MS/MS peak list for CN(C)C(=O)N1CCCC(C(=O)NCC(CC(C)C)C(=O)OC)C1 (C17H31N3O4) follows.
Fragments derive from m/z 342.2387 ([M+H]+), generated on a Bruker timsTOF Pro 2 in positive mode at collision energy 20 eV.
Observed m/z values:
111.081=2 C7H11O+,
183.114=38 C9H15N2O2+,
222.150=4 C13H20NO2+,
237.161=9 C13H21N2O2+,
265.155=100 C14H21N2O3+,
297.182=14 C15H25N2O4+,
310.214=6 C16H28N3O3+,
342.239=60 C17H32N3O4+
Ion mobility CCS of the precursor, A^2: 186.4
